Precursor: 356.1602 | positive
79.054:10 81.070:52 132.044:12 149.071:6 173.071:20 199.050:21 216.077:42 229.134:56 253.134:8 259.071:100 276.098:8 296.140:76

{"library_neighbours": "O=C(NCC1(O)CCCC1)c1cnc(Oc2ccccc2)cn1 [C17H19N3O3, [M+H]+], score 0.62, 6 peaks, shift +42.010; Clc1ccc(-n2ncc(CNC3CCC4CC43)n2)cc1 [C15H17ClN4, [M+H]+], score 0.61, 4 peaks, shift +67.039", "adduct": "[M+H]+", "candidate_formulas": "C19H21N3O4 (-0.8 ppm), C12H21N9O2S (-2.7 ppm), C12H27ClN5O3P (-3.0 ppm), C16H22FN3O5 (-4.0 ppm); 29 CHNOPSFCl formulas within 5 ppm", "formula": "C19H21N3O4", "fragments": "296.140 C17H18N3O2+, 259.071 C13H11N2O4+, 216.077 C11H10N3O2+, 199.050 C11H7N2O2+, 81.070 C6H9+", "rdbe": "11", "smiles": "COC(=O)Cc1cc(=O)n(-c2ccc(C(=O)N3C4CCC3CC4)cc2)[nH]1", "instrument": "Orbitrap ID-X", "collision_energy": "NCE 45"}
